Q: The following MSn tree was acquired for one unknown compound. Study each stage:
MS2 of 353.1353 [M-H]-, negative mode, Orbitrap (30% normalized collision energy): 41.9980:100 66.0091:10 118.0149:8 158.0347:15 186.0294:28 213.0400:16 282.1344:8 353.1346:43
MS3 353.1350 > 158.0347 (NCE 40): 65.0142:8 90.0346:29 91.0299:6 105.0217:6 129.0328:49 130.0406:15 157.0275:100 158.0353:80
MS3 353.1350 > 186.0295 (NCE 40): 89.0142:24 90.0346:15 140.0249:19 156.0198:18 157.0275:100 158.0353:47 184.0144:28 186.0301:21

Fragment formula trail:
C17H17N6O3- -(C11H15O3)-> C6H2N6-
Formula	C17H18N6O3
Smiles	CC1CCCN(c2nc3nonc3nc2Nc2ccc3c(c2)OCO3)C1
